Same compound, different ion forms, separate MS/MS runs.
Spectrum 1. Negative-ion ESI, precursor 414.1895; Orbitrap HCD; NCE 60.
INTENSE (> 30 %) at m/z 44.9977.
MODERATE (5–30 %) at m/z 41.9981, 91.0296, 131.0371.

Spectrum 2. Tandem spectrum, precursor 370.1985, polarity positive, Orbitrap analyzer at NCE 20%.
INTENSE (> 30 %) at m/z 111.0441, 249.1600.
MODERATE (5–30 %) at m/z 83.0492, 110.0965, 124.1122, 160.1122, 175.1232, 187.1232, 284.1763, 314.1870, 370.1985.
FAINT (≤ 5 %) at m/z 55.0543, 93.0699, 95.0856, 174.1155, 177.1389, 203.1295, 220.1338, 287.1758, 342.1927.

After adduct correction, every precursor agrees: 369.1913 from 414.1895 as [M+HCOO]-, 369.1912 from 370.1985 as [M+H]+.
Molecular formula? C18H23N7O2
Label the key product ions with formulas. from the [M+HCOO]- precursor, 41.9981 CNO-
Structure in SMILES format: O=C(NCC12CCCC1CN(c1ccc3nnnn3n1)C2)C1=CCOCC1
